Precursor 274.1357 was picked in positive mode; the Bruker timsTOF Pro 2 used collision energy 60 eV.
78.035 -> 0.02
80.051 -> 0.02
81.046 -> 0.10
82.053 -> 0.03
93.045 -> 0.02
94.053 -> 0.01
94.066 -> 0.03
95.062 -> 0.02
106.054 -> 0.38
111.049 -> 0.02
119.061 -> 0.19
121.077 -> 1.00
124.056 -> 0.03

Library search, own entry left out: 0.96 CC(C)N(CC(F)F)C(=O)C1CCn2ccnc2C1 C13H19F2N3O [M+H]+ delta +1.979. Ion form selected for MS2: [M+H]+. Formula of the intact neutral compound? C15H16FN3O. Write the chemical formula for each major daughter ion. 82.053 C4H6N2+. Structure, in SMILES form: CN(C(=O)C1CCn2ccnc2C1)c1ccc(F)cc1.
